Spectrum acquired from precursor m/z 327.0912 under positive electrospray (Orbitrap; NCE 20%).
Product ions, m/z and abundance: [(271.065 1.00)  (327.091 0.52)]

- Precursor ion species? [M+H]+
- Possible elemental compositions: C9H19F4N2O2PS (-0.5 ppm), C16H14N4O2S (+0.5 ppm), C9H17F3O9 (+4.5 ppm), C11H14F4N4OS (+4.5 ppm), C21H11FN2O (-5.0 ppm); 40 CHNOPSFCl formulas within 5 ppm
- Formula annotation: C16H14N4O2S
- In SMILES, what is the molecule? CCC(=O)Nc1nc2ccc(NC(=O)c3cccnc3)cc2s1
